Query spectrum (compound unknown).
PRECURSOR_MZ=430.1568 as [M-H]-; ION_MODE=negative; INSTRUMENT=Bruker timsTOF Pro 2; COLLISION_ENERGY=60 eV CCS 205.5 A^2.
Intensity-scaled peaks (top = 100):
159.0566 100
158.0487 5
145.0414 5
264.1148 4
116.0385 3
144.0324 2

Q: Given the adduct [M-H]-, what is the neutral mass? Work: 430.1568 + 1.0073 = 431.1641 Da.
Candidates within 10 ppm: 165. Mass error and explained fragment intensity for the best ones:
C21H21N9S 0.0 ppm, 100%
C15H20F3N9O3 -0.1 ppm, 100%
C22H27Cl2N5 -0.6 ppm, 100%
C25H22FN3O3 -1.0 ppm, 100%
C28H21N3O2 +1.6 ppm, 100%
Tie-break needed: C25H22FN3O3 = C21H21N9S on fragment coverage. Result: C25H22FN3O3 (-1.0 ppm, RDBE 16).
Annotated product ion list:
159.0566 C9H7N2O-, loss of C16H14FNO2
158.0487 C9H6N2O-, loss of C16H15FNO2
116.0385 C7H4N2-, loss of C18H17FNO3
Spectrum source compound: c1(CN(Cc2nc3ccccc3c(=O)[nH]2)C(=O)Cc2ccc(OC)c(F)c2)ccccc1, C25H22FN3O3.
